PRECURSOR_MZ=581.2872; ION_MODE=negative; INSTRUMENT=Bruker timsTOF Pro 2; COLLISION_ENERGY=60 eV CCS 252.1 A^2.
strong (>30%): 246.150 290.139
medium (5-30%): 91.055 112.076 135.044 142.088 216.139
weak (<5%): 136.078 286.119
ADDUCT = [2M-H]-
FORMULA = C16H21NO4
PRECURSOR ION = C32H41N2O8-
FRAGMENTS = 290.139 C16H20NO4-; 246.150 C15H20NO2-; 216.139 C14H18NO-; 142.088 C7H12NO2-; 112.076 C6H10NO-
SMILES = O=C(CC1CCOCC1)NCCc1ccc(C(=O)O)cc1
NAME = 4-{2-[2-(oxan-4-yl)acetamido]ethyl}benzoic acid
